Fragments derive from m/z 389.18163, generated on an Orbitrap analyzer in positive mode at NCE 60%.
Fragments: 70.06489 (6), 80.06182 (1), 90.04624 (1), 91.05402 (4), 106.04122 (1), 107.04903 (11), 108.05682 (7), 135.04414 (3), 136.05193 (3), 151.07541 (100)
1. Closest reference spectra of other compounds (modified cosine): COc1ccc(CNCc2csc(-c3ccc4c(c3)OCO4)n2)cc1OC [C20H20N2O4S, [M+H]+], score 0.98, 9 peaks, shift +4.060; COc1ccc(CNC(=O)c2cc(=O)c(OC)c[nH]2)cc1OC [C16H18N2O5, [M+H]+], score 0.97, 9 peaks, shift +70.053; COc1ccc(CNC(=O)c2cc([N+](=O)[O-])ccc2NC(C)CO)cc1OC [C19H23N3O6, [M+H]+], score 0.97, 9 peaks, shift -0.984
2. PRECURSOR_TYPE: [M+H]+
3. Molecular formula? C19H24N4O5
4. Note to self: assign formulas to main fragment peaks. 151.07541 C9H11O2+; 108.05682 C7H8O+; 107.04903 C7H7O+
5. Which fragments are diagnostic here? 107.04903 = hydroxybenzyl, 91.05402 = benzyl/tropylium, 70.06489 = pyrrolinium (proline/pyrrolidine immonium)
6. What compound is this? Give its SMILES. O(C)c1nccnc1OC1CCN(C(=O)NCc2ccc(OC)c(OC)c2)C1
